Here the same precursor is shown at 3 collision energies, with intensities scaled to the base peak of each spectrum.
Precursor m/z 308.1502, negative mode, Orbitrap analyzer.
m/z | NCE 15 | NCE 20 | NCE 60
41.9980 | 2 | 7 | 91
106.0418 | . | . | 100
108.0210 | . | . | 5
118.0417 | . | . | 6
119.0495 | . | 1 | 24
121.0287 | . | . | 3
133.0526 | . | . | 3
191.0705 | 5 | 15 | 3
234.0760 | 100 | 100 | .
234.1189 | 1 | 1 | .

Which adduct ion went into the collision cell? [M-H]-. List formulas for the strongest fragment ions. 191.0705 C11H11O3-; 119.0495 C8H7O-; 106.0418 C7H6O-; 41.9980 CNO-. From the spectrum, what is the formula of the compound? C16H23NO5. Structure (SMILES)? CCOc1ccc(CC(NC(=O)OC(C)(C)C)C(=O)O)cc1.
